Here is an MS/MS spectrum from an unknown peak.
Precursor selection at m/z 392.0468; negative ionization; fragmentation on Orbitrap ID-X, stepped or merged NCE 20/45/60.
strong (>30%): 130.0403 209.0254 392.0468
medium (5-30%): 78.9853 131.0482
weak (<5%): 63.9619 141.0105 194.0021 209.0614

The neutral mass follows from [M-H]- as 392.0468 + 1.0073 = 393.0541 Da.
Mass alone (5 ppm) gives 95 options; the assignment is C17H16ClN3O4S, error -2.4 ppm, RDBE 11.
Diagnostic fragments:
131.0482 C7H5N3-, loss of C10H10ClO4S
130.0403 C7H4N3-, loss of C10H11ClO4S
78.9853 CH3O2S-, loss of C16H12ClN3O2
63.9619 O2S-, loss of C17H15ClN3O2
Bond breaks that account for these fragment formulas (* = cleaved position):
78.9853 *S(C)(=O)=O
Final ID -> Cc1cc(Cl)ccc1OCc1nc(-c2ccc(NS(C)(=O)=O)cc2)no1 | C17H16ClN3O4S
